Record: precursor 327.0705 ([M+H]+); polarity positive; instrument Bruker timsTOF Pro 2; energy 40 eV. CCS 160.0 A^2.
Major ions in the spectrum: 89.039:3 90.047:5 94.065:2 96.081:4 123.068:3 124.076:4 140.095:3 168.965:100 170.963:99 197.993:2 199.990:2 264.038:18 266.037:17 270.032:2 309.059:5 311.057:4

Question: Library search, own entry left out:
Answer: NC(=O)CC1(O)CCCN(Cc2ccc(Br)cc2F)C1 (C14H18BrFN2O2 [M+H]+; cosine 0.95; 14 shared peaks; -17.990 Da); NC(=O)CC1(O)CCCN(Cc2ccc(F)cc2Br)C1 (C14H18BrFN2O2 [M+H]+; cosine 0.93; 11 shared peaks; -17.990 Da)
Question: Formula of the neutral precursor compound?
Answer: C14H19BrN2O2
Question: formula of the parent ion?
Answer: C14H20BrN2O2+
Question: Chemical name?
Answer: 2-{1-[(2-bromophenyl)methyl]-3-hydroxypiperidin-3-yl}acetamide
Question: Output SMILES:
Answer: NC(=O)CC1(O)CCCN(Cc2ccccc2Br)C1
